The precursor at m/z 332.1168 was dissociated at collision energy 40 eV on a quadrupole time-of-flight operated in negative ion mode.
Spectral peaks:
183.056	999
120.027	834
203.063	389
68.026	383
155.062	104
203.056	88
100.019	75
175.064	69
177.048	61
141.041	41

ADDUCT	[M+HCOO]-
NEUTRAL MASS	287.1182
FORMULA	C14H14FN5O
RDBE	10
SMILES	N#Cc1ccc(N2CCC(O)(Cn3ccnn3)C2)c(F)c1
NAME	3-fluoro-4-{3-hydroxy-3-[(1H-1,2,3-triazol-1-yl)methyl]pyrrolidin-1-yl}benzonitrile
